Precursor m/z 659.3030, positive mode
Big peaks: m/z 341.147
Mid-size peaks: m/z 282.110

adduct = [2M+Na]+
formula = C17H22N2O4
groups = amide; alcohol; benzene ring; piperidine
smiles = NC(=O)CC1(O)CCCN(C(=O)c2ccccc2OC2CC2)C1
instrument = Bruker timsTOF Pro 2
collision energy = stepped 20/40/60 eV
ccs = 242.3
